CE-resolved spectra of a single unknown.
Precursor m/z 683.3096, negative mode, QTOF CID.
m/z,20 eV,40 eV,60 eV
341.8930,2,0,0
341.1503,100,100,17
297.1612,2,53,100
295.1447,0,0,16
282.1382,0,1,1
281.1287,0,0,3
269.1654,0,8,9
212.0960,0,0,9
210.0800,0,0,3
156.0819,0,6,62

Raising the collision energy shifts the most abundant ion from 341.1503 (C19H21N2O4-) to 297.1612 (C18H21N2O2-).
Adduct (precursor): [2M-H]-. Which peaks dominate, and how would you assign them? 341.1503 C19H21N2O4-, 297.1612 C18H21N2O2-, 295.1447 C18H19N2O2-, 156.0819 C11H10N-. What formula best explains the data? C19H22N2O4. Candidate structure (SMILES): C1(N(CC(=O)O)C(=O)c2cc3cc(C)ccc3nc2C)CCOCC1.
